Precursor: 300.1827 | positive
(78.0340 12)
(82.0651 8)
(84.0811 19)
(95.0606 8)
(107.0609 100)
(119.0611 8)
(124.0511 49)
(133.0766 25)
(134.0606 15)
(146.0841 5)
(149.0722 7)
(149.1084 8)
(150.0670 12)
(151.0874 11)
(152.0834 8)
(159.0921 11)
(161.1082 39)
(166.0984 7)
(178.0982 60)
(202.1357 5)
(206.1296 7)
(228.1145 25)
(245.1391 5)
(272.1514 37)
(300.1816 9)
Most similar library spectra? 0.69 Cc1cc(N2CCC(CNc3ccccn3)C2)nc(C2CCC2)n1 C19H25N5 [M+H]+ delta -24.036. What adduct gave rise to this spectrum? [M+H]+. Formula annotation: C16H21N5O. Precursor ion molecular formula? C16H22N5O+. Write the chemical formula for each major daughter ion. 178.0982 C9H12N3O+; 124.0511 C5H6N3O+; 107.0609 C6H7N2+. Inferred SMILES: CCOc1cc(N2CCC(CNc3ccccn3)C2)ncn1. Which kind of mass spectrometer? Bruker timsTOF Pro 2. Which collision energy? 40 eV. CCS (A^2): 168.2.
